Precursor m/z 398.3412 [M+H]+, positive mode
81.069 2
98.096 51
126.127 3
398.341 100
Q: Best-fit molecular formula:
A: C27H43NO
Q: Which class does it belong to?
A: Steroids and steroid derivatives
Q: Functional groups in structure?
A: alcohol, tertiary amine, piperidine, pyrrolidine, steroid-type tetracycle
Q: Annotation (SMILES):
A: CC1CCC2C(C)C3C(CC4C5CC=C6CC(O)CCC6(C)C5CCC43C)N2C1
Q: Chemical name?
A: Solanidine
Q: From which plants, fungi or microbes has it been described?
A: Solanum tuberosum, Veratrum taliense, Solanum chacoense, Fritillaria tortifolia and 15 more
Q: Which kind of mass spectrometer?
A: Orbitrap ID-X
Q: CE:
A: NCE 60
